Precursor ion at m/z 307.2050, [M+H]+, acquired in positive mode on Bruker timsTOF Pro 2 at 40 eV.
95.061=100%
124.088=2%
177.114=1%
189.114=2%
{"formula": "C15H23FN6", "groups": "secondary amine, tertiary amine, pyrrolidine, imidazole", "smiles": "Cn1cncc1CNCC1CC(F)CN1Cc1nccn1C"}
